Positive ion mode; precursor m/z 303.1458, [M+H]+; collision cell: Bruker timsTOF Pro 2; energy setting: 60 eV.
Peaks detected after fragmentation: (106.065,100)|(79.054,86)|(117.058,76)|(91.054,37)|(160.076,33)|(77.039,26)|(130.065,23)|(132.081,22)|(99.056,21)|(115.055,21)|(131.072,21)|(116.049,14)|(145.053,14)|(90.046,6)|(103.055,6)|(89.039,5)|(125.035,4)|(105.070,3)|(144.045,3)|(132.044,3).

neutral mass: 302.1379
diagnostic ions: 91.054 = benzyl/tropylium; 77.039 = phenyl
formula: C15H18N4O3
rdbe: 9
groups: amide, primary amine, benzene ring
smiles: Cc1cc(NC(=O)CN(C)C(=O)C(N)c2ccccc2)no1
